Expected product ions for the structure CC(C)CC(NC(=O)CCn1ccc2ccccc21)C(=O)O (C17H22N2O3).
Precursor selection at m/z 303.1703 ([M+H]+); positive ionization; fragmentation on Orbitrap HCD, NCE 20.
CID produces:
(86.0963 46)
(130.0652 73)
(132.1019 35)
(172.0759 41)
(257.1650 100)
(303.1708 62)
